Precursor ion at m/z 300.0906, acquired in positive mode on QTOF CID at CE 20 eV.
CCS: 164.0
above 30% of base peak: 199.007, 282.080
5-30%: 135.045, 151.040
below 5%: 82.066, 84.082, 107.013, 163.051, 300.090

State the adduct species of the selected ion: [M+H]+. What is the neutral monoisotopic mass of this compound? 299.0827. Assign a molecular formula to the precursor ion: C13H18NO5S+. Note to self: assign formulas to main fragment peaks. 282.080 C13H16NO4S+, 199.007 C8H7O4S+, 135.045 C8H7O2+. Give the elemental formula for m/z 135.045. C8H7O2+. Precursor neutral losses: H2O (water) to 282.080. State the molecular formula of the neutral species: C13H17NO5S. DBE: 6. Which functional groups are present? alcohol, sulfonamide, benzene ring, pyrrolidine. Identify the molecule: 1-(2,3-dihydro-1,4-benzodioxine-6-sulfonyl)-3-methylpyrrolidin-3-ol. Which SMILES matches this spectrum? CC1(O)CCN(S(=O)(=O)c2ccc3c(c2)OCCO3)C1.
